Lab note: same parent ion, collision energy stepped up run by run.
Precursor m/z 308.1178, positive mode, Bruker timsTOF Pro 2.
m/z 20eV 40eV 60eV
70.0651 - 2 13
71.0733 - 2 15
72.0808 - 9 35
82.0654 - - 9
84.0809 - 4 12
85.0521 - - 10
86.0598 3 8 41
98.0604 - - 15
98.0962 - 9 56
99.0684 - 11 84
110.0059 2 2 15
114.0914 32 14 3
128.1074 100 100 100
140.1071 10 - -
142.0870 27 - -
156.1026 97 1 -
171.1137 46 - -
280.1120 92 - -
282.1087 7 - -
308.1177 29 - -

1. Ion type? [M+H]+
2. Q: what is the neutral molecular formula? C13H17N5O2S
3. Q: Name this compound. 1-(2-ethylmorpholin-4-yl)-2-[5-(thiophen-2-yl)-2H-1,2,3,4-tetrazol-2-yl]ethan-1-one
4. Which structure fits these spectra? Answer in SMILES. CCC1CN(C(=O)Cn2nnc(-c3cccs3)n2)CCO1
